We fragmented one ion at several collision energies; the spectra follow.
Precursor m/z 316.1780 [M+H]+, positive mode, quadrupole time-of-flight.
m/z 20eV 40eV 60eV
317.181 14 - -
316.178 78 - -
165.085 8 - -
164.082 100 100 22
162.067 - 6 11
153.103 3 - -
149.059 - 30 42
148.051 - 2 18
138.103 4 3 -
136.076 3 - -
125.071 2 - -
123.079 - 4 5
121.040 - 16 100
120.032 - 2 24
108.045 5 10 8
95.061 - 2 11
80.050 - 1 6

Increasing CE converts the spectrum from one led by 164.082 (C8H10N3O+) to one led by 121.040 (C6H5N2O+).
{"fragments": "164.082 C8H10N3O+; 162.067 C8H8N3O+; 148.051 C7H6N3O+; 121.040 C6H5N2O+; 108.045 C6H6NO+; 95.061 C5H7N2+", "formula": "C16H21N5O2", "smiles": "CCOc1ncccc1CNC(=O)Nc1ccc(N(C)C)nc1"}
